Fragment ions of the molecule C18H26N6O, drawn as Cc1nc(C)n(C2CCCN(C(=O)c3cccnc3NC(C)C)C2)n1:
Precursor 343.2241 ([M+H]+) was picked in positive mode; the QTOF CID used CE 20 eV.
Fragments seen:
**> 30 %** 343.225 163.087
**5–30 %** 246.161 301.178
**≤ 5 %** 145.077 204.114 181.146 207.125
